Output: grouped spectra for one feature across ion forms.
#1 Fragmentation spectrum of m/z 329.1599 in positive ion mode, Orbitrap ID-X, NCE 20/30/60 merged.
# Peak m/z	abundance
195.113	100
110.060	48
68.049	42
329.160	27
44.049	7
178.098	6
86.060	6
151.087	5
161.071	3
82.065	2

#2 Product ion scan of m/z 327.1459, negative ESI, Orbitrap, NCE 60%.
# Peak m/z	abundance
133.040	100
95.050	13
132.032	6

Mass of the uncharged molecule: 328.1526 from 329.1599 as [M+H]+; 328.1532 from 327.1459 as [M-H]-.
FORMULA: C17H20N4O3
FRAGMENTS: from the [M+H]+ precursor, 195.113 C10H15N2O2+; 178.098 C9H12N3O+; 110.060 C6H8NO+; 68.049 C4H6N+; 44.049 C2H6N+
SMILES: c1ccoc1-c1cnn(CCNC(=O)CCc2c(C)noc2C)c1
